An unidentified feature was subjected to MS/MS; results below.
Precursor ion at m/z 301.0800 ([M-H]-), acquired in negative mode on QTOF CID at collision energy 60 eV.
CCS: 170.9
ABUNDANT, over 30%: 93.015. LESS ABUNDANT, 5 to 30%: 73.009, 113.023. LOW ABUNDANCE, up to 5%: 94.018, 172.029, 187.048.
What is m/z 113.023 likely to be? C6H3F2-
Write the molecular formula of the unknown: C16H12F2N2O2
Equivalents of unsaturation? 11
Q: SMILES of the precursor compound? Fc1ccc(F)c(C(=O)Nc2ccc3c(c2)CC(=O)N3C)c1
